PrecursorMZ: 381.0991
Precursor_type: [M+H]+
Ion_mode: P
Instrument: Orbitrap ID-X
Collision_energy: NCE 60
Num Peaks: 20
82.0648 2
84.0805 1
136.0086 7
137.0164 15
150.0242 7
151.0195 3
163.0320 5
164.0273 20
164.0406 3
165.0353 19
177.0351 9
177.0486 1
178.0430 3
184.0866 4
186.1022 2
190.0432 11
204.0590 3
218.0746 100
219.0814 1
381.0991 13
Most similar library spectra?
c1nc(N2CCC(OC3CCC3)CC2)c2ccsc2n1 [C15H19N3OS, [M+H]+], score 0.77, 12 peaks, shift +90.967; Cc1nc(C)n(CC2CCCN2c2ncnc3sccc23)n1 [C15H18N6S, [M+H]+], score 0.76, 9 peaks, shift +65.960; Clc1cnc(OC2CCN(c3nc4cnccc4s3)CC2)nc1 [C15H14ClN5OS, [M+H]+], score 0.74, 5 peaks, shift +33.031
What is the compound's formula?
C17H15F3N4OS
Identify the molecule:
2-[(1-{[1,3]thiazolo[4,5-c]pyridin-2-yl}pyrrolidin-3-yl)methoxy]-6-(trifluoromethyl)pyridine
SMILES:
FC(F)(F)c1cccc(OCC2CCN(c3nc4cnccc4s3)C2)n1
